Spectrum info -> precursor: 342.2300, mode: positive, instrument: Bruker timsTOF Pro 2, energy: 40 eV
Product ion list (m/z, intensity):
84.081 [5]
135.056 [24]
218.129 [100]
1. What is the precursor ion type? [M+H]+
2. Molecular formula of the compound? C19H27N5O
3. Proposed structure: CC(C)(C)n1nc(C2CC2)cc1C(=O)N1CCCC1Cn1cccn1
